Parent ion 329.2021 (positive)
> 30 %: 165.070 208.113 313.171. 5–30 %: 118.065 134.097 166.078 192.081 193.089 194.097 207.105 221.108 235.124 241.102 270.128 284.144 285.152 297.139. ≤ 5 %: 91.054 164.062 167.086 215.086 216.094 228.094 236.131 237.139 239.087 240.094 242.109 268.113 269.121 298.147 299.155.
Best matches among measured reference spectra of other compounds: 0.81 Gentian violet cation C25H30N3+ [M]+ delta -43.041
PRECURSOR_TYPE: [M]+
So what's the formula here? C23H25N2+
What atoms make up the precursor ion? C23H25N2+
What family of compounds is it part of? Diphenylmethanes
What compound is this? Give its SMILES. C1=CC(=[N+](C)C)C=CC1=C(c1ccccc1)c1ccc(N(C)C)cc1
Identify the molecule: Malachite green cation
Which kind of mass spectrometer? Orbitrap ID-X
Energy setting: NCE 75
